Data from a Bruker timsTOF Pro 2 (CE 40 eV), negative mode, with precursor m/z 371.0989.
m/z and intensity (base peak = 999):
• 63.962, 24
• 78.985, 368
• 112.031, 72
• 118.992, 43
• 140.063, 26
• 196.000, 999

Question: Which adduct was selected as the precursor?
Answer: [M-H]-
Question: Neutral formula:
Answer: C15H18F2N4O3S
Question: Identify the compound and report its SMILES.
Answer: Cc1ccc(NC(=O)C(C)n2nc(C(F)F)c(S(C)(=O)=O)n2)c(C)c1
